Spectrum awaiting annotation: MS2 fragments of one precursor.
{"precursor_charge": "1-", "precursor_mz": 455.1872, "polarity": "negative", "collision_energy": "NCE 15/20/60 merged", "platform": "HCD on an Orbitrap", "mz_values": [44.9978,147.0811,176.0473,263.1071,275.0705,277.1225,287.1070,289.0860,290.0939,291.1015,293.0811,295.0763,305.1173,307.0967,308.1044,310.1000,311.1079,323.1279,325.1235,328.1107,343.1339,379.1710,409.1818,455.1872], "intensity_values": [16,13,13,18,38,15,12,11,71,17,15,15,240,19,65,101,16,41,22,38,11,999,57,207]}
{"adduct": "[M+HCOO]-", "formula": "C22H28F2O5", "groups": "ketone; alcohol; steroid-type tetracycle", "smiles": "CC1CC2C3CC(F)C4=CC(=O)C=CC4(C)C3(F)C(O)CC2(C)C1(O)C(=O)CO"}
